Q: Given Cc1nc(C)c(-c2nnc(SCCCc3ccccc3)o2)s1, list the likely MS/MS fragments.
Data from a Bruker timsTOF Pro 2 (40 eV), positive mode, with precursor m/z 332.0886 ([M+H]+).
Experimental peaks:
mass = 70.029 70.995 91.054 114.001 139.033 140.019 155.028 156.035
norm. int. = 17.4 18.4 100.0 21.7 17.1 11.7 31.0 13.9
annotation = - [C3H3S+] [C7H7+] [C4H4NOS+] - - - -
CCS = 185.3
